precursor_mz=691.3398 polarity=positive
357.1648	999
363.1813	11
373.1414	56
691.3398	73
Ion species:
[2M+Na]+
Molecular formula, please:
C15H22N6O3
Can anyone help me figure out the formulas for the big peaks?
357.1648 C15H22N6NaO3+
Instrument:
Bruker timsTOF Pro 2
Collision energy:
20 eV
CCS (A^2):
250.8
